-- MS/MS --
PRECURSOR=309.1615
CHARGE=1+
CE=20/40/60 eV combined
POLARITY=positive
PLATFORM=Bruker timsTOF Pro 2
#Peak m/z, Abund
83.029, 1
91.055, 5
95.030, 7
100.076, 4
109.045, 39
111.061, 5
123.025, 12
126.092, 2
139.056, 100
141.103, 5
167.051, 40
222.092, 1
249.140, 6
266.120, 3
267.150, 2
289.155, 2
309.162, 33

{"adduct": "[M+H]+", "neutral_mass": "308.1536", "formula": "C16H21FN2O3", "smiles": "COC(=O)C(c1ccc(F)cc1)N1CCCN(C(C)=O)CC1"}
